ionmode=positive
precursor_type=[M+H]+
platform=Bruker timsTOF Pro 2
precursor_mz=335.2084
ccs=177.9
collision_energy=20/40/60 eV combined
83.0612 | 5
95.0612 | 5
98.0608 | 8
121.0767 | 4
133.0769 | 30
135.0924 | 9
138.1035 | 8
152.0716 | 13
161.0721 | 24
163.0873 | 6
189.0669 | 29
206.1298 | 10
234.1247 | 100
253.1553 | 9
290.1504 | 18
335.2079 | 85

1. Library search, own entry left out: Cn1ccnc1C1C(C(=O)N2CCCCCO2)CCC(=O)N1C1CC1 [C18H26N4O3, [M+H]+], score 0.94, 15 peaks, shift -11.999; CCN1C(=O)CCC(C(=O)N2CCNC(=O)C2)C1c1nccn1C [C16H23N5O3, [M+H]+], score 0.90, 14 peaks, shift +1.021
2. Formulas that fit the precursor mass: C17H26N4O3 (+1.9 ppm), C17H34O2S2 (+3.3 ppm), C11H27N8O2P (+5.0 ppm), C12H26F4N4O2 (+5.8 ppm), C14H30N4O3S (-8.2 ppm); 21 CHNOPSFCl formulas within 10 ppm
3. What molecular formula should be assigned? C17H26N4O3
4. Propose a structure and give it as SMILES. C1CC(=O)N(CC)C(c2nccn2C)C1C(=O)N1CCCCCO1
